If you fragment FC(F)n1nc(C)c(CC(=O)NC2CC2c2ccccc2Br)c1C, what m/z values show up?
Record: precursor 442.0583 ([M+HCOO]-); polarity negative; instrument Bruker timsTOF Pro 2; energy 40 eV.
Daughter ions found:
major (> 30 %) at m/z 78.9181 / 109.0764 / 119.0608 / 139.0670 / 165.0449 / 185.0536.
moderate (5–30 %) at m/z 156.0449 / 185.0472.
